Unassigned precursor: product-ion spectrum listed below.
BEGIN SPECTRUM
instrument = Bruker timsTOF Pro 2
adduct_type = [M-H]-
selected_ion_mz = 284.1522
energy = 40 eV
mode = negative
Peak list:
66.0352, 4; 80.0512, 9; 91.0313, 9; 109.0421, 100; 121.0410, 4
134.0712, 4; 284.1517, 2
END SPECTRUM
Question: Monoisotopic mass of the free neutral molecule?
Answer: 285.1590
Question: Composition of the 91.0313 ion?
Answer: C5H3N2-
Question: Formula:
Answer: C15H19N5O
Question: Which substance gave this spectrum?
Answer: 1-(1H-pyrrole-2-carbonyl)-3-{5H,6H,7H-pyrrolo[2,1-c][1,2,4]triazol-3-yl}piperidine
Question: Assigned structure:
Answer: O=C(c1ccc[nH]1)N1CCCC(c2nnc3n2CCC3)C1
